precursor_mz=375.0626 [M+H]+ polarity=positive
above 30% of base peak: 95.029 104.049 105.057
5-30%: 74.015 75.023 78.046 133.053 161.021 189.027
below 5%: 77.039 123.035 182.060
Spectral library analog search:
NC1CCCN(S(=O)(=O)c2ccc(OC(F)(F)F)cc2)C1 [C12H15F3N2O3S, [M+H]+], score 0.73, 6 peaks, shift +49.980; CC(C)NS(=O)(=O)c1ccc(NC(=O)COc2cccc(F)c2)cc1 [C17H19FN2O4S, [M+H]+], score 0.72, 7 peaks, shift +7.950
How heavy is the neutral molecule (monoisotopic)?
374.0548
Formula:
C15H13F3N2O4S
Elemental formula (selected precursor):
C15H14F3N2O4S+
Can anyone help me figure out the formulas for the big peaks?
161.021 C7H4F3O+, 105.057 C7H7N+, 104.049 C7H6N+, 78.046 C6H6+, 77.039 C6H5+, 75.023 C6H3+, 74.015 C6H2+
Marker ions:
77.039 = phenyl
Can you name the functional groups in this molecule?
amide; aniline nitrogen; sulfonamide; benzene ring; trifluoromethyl
Translate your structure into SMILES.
CN(c1ccccc1C(N)=O)S(=O)(=O)c1ccc(OC(F)(F)F)cc1
Instrument:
Bruker timsTOF Pro 2
Collision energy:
60 eV
Collision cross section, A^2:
174.9
